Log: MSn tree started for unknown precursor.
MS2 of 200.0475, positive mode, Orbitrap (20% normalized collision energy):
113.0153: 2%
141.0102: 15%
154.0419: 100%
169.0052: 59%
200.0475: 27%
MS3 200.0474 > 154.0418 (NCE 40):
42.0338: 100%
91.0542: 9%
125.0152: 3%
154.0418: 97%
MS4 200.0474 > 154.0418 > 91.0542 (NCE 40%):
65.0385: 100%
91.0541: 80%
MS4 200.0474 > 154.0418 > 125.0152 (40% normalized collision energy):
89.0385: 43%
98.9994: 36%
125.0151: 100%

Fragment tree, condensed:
C9H11ClNO2+ -(CH2O2)-> C8H9ClN+ -(CH2ClN)-> C7H7+
C9H11ClNO2+ -(CH2O2)-> C8H9ClN+ -(CH3N)-> C7H6Cl+
1. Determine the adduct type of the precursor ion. [M+H]+
2. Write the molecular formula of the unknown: C9H10ClNO2
3. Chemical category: Organic acids and derivatives / Carboxylic acids and derivatives
4. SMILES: C(NC)(C(=O)O)c1ccccc1Cl
